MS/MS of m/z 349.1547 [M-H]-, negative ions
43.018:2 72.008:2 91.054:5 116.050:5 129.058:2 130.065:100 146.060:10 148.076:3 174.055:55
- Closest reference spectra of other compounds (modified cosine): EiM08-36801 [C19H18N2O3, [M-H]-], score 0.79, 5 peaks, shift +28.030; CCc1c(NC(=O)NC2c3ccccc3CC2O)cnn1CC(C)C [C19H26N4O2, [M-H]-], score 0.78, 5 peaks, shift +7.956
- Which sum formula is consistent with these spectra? C21H22N2O3
- Major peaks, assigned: 174.055 C10H8NO2-; 146.060 C9H8NO-; 130.065 C9H8N-; 116.050 C8H6N-; 91.054 C7H7-
- SMILES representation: CCOC(=O)C(Cc1c[nH]c2ccccc12)NC(=O)c1ccc(C)cc1
- Instrument: Orbitrap ID-X
- Energy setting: 60% (normalized)
